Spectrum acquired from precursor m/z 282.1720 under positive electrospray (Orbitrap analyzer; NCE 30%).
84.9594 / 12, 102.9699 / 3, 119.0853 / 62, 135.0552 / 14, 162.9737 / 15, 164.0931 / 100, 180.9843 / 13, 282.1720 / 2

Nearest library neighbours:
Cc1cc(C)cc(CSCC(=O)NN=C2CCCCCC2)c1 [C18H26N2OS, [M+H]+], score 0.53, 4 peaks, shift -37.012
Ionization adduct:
[M+H-H2O]+
Possible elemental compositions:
C13H22FN5O2 (-1.6 ppm), C16H21N5O (+2.3 ppm), C15H26ClN3O (-3.9 ppm); 8 CHNOPSFCl formulas within 5 ppm
Elemental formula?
C16H21N5O
Annotated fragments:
164.0931 C7H10N5+
Give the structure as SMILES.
Cn1ccc(-c2[nH]ncc2C(=O)NC2CC23CCCCC3)n1
